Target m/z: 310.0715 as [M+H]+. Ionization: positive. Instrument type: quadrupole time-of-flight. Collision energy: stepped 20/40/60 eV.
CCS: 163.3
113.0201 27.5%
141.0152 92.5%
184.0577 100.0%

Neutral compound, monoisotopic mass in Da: 309.0635. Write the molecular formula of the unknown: C15H13F2NO2S. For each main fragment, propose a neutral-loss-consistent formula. 184.0577 C9H8F2NO+; 141.0152 C7H3F2O+; 113.0201 C6H3F2+. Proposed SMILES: O=C(NCCS(=O)c1ccccc1)c1cccc(F)c1F. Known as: N-[2-(benzenesulfinyl)ethyl]-2,3-difluorobenzamide.
